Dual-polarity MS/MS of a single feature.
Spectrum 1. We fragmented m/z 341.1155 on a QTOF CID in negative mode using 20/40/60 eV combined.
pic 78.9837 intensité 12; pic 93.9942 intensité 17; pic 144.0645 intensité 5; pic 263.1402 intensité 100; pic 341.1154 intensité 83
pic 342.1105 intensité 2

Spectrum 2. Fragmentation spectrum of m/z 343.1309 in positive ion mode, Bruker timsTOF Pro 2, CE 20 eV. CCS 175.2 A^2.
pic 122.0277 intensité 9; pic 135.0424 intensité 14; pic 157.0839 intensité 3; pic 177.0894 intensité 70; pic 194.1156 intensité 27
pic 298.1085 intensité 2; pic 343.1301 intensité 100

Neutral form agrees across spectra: 342.1228 from 341.1155 as [M-H]-, 342.1236 from 343.1309 as [M+H]+.
Neutral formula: C13H21F3N2O3S
Determine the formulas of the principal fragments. from the [M-H]- precursor, 263.1402 C12H18F3N2O-
Canonical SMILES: CS(=O)(=O)NC(C)C(=O)NC12CCC(C(F)(F)F)(CC1)CC2
